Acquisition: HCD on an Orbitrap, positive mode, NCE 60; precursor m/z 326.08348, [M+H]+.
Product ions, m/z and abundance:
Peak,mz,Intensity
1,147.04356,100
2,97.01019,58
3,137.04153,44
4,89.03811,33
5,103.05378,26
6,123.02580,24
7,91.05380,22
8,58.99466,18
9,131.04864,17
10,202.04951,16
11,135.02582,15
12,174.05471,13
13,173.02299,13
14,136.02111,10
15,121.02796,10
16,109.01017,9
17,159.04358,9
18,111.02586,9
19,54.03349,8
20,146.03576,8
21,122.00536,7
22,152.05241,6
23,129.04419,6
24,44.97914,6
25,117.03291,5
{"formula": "C18H15NO3S", "groups": "amide; benzene ring; pyrrolidine; thiophene", "smiles": "O=C(c1cc(=O)c2ccccc2o1)N1CCC(c2cccs2)C1"}
